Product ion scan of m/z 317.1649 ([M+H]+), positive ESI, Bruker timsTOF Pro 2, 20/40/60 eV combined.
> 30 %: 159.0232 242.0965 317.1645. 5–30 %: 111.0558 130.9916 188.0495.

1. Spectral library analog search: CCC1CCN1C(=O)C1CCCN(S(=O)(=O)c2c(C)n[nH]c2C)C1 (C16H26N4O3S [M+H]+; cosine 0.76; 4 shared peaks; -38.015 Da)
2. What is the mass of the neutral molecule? 316.1569
3. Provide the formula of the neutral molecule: C13H24N4O3S
4. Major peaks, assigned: 242.0965 C10H16N3O2S+; 188.0495 C6H10N3O2S+; 130.9916 C3H3N2O2S+
5. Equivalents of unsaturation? 4
6. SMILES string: CCn1nccc1S(=O)(=O)N1CCC(OCCCN)CC1
